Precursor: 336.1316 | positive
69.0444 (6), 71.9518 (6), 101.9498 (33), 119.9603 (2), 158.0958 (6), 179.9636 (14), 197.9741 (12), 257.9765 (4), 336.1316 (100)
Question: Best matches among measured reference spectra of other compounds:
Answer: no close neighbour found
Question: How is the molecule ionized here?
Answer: [M+Na]+
Question: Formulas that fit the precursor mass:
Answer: C17H19N3O3 (-0.8 ppm), C9H23N5O5S (+1.2 ppm), C14H20FN3O4 (-4.5 ppm); 18 CHNOPSFCl formulas within 5 ppm
Question: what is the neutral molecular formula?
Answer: C17H19N3O3
Question: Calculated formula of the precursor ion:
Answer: C17H19N3NaO3+
Question: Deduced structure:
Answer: O=C(c1cc2ncccc2o1)N1CCCC(N2CCCC2=O)C1
Question: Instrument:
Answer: Orbitrap ID-X, MSn scans merged into one pseudo-MS2
Question: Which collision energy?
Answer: NCE 20/30/40/60 merged
